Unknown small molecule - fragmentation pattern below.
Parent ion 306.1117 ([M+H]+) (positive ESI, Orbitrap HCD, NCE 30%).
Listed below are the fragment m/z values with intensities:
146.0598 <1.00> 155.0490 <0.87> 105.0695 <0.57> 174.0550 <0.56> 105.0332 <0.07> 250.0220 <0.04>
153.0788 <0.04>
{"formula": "C19H15NO3", "groups": "ester, amide, benzene ring", "smiles": "CC(=O)Nc1ccc(OC(=O)c2cccc3ccccc23)cc1"}
